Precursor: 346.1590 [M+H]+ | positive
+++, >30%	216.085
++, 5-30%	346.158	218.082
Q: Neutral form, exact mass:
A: 345.1511
Q: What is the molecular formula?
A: C18H23N3O2S
Q: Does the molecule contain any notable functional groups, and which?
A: amide; tertiary amine; benzene ring; morpholine; thiazole
Q: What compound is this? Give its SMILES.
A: CC(C)c1ccc(-c2ncc(CN3CCOC(C(N)=O)C3)s2)cc1
Q: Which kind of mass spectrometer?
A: Bruker timsTOF Pro 2
Q: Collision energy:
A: 20 eV
Q: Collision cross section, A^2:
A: 188.3
